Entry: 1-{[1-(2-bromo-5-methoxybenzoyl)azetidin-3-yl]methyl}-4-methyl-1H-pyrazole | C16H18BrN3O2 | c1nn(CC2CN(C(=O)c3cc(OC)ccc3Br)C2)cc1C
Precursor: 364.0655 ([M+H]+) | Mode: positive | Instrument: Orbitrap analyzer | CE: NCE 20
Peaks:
strong (>30%): 364.0645 [C16H19BrN3O2+]
medium (5-30%): 153.1020 282.0123 [C12H13BrNO2+] 212.9546 [C8H6BrO2+]
